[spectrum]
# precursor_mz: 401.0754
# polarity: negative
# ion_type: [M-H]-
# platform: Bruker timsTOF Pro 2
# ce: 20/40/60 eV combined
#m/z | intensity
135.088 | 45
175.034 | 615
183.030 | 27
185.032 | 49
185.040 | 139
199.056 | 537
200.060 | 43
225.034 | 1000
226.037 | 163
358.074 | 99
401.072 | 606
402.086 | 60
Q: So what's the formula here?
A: C18H18N4O3S2
Q: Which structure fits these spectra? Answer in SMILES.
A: Cc1cc(S(N)(=O)=O)ccc1CNC(=O)Nc1ncc(-c2ccccc2)s1
